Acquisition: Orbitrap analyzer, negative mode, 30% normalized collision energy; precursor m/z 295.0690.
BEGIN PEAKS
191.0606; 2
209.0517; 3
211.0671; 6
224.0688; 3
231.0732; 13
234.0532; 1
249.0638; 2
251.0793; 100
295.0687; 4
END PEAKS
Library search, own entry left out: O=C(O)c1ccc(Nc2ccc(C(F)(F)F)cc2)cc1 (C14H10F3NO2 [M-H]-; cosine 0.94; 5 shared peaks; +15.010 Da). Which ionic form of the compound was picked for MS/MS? [M-H]-. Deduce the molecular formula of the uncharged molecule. C14H11F3N2O2. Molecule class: Benzenoids > Benzene and substituted derivatives > Trifluoromethylbenzenes. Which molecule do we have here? Flunixin. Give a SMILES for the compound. Cc1c(Nc2ncccc2C(=O)O)cccc1C(F)(F)F.
